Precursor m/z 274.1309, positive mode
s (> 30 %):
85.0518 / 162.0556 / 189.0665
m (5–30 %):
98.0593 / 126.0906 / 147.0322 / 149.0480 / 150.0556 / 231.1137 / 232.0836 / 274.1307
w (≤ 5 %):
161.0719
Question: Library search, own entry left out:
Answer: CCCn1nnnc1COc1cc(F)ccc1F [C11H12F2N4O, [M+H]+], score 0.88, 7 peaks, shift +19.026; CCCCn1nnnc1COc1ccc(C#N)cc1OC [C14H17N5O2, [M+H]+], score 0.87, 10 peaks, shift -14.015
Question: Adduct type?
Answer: [M+H]+
Question: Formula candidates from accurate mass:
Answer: C13H15N5O2 (+3.8 ppm), C7H17F2N5O4 (-4.5 ppm), C10H19ClF3N3 (+6.1 ppm), C9H21ClFN3O3 (-7.0 ppm); 18 CHNOPSFCl formulas within 10 ppm
Question: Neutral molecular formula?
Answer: C13H15N5O2
Question: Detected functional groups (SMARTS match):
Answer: methoxy; nitrile; benzene ring
Question: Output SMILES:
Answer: CCCn1nnnc1COc1ccc(C#N)cc1OC
Question: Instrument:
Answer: Bruker timsTOF Pro 2
Question: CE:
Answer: 20 eV
